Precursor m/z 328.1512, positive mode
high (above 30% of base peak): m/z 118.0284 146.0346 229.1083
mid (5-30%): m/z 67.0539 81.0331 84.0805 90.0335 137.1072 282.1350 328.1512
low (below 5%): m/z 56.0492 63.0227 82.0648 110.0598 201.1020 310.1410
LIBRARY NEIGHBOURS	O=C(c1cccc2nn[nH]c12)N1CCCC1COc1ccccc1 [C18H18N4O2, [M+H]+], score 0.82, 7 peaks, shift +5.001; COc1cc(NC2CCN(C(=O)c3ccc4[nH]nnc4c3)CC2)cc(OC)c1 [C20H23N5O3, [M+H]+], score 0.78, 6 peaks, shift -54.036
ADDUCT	[M+H]+
NEUTRAL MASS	327.1444
FORMULA	C15H17N7O2
FRAGMENTS	229.1083 C12H13N4O+, 146.0346 C7H4N3O+, 90.0335 C6H4N+, 84.0805 C5H10N+, 81.0331 C5H5O+
SMILES	O=C(c1ccc2n[nH]nc2c1)N1CCCC(n2cc(CO)nn2)C1
INSTRUMENT	Orbitrap ID-X
COLLISION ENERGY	NCE 15/20/60 merged
